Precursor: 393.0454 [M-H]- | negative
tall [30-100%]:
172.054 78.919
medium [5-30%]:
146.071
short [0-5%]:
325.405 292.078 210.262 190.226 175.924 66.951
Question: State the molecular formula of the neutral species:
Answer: C17H19BrN2O4
Question: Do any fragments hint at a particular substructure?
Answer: 78.919 = bromide
Question: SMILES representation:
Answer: O=C(O)c1cc(Br)cc(C(=O)NC2CCN(C(=O)C3CC3)CC2)c1
Question: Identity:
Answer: 3-bromo-5-[(1-cyclopropanecarbonylpiperidin-4-yl)carbamoyl]benzoic acid
Question: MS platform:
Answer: Bruker timsTOF Pro 2
Question: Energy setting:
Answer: 40 eV
Question: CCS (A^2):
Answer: 197.6
